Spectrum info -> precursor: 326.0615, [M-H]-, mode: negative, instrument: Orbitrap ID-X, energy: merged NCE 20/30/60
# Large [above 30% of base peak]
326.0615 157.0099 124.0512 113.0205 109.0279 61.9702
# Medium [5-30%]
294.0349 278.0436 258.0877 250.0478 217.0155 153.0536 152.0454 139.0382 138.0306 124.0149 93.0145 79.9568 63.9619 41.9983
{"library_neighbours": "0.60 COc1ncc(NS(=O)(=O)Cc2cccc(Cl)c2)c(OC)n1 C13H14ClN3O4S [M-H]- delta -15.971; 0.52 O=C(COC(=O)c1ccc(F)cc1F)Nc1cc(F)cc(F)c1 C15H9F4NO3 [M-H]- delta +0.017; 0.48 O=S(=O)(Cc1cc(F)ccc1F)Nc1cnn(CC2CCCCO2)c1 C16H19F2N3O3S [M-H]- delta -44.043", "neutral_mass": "327.0689", "formula": "C13H14FN3O4S", "precursor_ion": "C13H13FN3O4S-", "smiles": "c1(NS(=O)(=O)Cc2ccccc2F)cnc(OC)nc1OC"}
